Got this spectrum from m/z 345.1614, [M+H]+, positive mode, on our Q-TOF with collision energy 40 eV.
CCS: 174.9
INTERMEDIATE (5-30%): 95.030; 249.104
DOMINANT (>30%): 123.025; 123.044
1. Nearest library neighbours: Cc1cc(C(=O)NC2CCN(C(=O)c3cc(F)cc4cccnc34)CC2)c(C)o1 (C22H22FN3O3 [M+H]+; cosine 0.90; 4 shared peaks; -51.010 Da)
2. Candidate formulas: C12H21FN8OS (-0.5 ppm), C19H21FN2O3 (+1.5 ppm), C14H27F2O5P (-6.7 ppm), C14H19F3N6O (-9.1 ppm), C11H22F2N4O6 (+9.8 ppm); 63 CHNOPSFCl formulas within 10 ppm
3. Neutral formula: C19H21FN2O3
4. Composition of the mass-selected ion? C19H22FN2O3+
5. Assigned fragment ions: 249.104 C13H14FN2O2+; 123.044 C7H7O2+; 123.025 C7H4FO+; 95.030 C6H4F+
6. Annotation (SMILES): CCc1ccc(C(=O)N2CCCN(C(=O)c3ccccc3F)CC2)o1
